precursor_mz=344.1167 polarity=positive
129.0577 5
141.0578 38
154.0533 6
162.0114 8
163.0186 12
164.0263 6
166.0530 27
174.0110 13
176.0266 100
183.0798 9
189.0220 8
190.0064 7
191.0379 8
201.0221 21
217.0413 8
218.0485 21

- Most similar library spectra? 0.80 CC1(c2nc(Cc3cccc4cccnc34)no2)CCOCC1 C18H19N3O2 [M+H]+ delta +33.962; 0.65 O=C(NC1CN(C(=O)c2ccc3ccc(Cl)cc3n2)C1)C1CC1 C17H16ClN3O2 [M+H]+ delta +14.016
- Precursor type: [M+H]+
- Formula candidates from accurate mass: C18H18ClN3O2 (+1.9 ppm), C13H19Cl2N7 (+4.4 ppm), C12H18F4N3O2P (+6.3 ppm), C19H13N5O2 (+7.3 ppm); 70 CHNOPSFCl formulas within 10 ppm
- So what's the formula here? C18H18ClN3O2
- Assign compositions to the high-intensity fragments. 218.0485 C11H9ClN3+, 176.0266 C10H7ClN+, 141.0578 C10H7N+
- What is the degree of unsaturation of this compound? 11
- SMILES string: COCC1(Cc2nc(Cc3ccc(Cl)c4cccnc34)no2)CC1
- Name: 5-chloro-8-[(5-{[1-(methoxymethyl)cyclopropyl]methyl}-1,2,4-oxadiazol-3-yl)methyl]quinoline
- Instrument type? Bruker timsTOF Pro 2
- CE: 60 eV
- CCS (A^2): 173.8
